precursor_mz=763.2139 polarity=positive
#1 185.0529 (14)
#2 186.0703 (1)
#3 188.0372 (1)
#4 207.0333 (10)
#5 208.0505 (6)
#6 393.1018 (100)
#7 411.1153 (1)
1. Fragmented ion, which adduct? [2M+Na]+
2. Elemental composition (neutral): C20H16F2N2O3
3. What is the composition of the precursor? C40H32F4N4NaO6+
4. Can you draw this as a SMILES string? CN(C(=O)COc1ccc(Oc2ccccc2)cc1)c1ncc(F)cc1F
5. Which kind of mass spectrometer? Bruker timsTOF Pro 2
6. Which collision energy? 60 eV
7. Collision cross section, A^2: 275.7
